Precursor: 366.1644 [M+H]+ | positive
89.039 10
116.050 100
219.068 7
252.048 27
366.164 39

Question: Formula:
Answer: C21H23N3OS
Question: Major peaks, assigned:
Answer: 252.048 C15H10NOS+, 116.050 C8H6N+, 89.039 C7H5+
Question: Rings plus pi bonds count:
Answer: 12
Question: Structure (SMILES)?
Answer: CCN1CCN(C(=O)c2ccccc2SCc2ccc(C#N)cc2)CC1
Question: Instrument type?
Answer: Bruker timsTOF Pro 2
Question: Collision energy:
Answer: 20/40/60 eV combined
Question: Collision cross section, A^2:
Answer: 183.8
